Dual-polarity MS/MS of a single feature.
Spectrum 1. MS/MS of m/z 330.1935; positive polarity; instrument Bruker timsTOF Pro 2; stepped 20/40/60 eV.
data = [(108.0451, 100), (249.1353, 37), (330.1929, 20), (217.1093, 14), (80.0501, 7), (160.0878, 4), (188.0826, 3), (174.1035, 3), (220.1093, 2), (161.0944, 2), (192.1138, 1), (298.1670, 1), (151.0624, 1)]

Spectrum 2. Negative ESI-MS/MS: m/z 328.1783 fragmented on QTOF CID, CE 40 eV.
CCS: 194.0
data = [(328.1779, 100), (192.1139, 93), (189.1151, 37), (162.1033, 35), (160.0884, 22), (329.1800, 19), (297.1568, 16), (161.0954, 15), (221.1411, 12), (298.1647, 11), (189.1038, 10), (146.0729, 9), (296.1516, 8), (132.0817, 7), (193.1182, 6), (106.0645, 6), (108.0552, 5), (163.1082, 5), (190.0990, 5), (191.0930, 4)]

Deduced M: 329.1862 from 330.1935 as [M+H]+, 329.1856 from 328.1783 as [M-H]-.
1. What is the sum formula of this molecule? C17H23N5O2
2. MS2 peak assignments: from the [M-H]- precursor, 297.1568 C16H19N5O-, 192.1139 C10H14N3O-, 189.1151 C10H13N4-, 162.1033 C9H12N3-, 160.0884 C9H10N3-
3. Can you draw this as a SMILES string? O=C(c1cccn1C)N1CC(c2nc(COC)n[nH]2)C(C2CC2)C1
